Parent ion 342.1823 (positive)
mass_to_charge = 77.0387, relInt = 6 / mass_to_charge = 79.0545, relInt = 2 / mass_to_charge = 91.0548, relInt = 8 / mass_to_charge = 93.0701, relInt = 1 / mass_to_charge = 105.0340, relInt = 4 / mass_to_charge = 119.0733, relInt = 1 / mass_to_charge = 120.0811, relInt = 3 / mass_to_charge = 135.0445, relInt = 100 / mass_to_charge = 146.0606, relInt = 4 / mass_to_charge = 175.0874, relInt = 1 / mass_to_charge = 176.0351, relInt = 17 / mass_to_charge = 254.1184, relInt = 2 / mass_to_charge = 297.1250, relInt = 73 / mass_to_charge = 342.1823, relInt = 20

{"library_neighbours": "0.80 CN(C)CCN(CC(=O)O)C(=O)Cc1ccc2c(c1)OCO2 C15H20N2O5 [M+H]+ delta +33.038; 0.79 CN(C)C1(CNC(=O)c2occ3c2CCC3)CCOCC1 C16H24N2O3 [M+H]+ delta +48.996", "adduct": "[M+H]+", "candidate_formulas": "C18H28ClNO3 (-2.2 ppm), C19H23N3O3 (+3.2 ppm), C13H25F2N3O5 (-3.5 ppm), C11H28ClN7OS (-4.2 ppm); 40 CHNOPSFCl formulas within 10 ppm", "formula": "C19H23N3O3", "smiles": "CN(C)Cc1ccc(CNC(=O)NCc2ccc3c(c2)OCO3)cc1", "instrument": "Bruker timsTOF Pro 2", "collision_energy": "20/40/60 eV combined", "ccs": "173.4"}
